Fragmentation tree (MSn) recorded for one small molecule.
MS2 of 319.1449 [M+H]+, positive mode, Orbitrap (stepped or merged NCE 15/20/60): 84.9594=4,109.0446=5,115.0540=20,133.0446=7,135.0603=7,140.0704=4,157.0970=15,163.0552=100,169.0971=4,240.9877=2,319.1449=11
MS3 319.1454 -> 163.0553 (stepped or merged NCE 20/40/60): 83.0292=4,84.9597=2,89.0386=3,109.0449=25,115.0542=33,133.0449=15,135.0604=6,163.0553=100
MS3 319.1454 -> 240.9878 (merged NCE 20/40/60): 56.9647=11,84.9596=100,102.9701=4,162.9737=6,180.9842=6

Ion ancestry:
C17H20FN2O3+ -(C7H12N2O2)-> C10H8FO+
1. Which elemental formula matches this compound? C17H19FN2O3
2. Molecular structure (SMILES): Cc1c(CNC(=O)C2CCN(C)C(=O)C2)oc2ccc(F)cc12
